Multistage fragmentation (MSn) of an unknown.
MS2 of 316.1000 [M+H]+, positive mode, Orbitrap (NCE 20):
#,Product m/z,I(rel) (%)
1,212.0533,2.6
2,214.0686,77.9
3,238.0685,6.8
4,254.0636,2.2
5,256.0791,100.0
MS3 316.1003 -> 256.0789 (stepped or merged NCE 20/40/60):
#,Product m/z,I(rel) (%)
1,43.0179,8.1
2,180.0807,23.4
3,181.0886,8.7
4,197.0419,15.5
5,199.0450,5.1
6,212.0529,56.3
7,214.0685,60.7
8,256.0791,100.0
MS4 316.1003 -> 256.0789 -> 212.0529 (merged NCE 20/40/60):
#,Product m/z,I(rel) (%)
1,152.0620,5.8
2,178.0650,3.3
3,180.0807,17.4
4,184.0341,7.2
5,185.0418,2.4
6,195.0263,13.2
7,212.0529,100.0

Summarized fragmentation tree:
C17H18NO3S+ -(C2H4O2)-> C15H14NOS+ -(C2H4O)-> C13H10NS+
FORMULA	C17H17NO3S
NAME	2-{[4-(acetylamino)phenyl]sulfanyl}benzyl acetate
SMILES	CC(=O)Nc1ccc(Sc2ccccc2COC(C)=O)cc1
